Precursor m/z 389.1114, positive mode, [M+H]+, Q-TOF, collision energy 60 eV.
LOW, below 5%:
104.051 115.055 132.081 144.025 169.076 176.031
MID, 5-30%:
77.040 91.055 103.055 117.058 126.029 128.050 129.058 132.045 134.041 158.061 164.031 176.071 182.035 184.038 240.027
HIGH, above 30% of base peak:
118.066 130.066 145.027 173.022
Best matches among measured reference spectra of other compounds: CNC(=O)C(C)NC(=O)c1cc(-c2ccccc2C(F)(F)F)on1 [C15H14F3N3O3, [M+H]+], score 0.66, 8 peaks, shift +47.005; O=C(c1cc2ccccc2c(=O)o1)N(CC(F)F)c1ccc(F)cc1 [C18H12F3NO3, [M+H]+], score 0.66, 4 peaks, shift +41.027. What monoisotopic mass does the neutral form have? 388.1035. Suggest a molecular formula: C20H15F3N2O3. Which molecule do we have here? (1-{5-[2-(trifluoromethyl)phenyl]-1,2-oxazole-3-carbonyl}-2,3-dihydro-1H-indol-3-yl)methanol. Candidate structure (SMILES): O=C(c1cc(-c2ccccc2C(F)(F)F)on1)N1CC(CO)c2ccccc21.
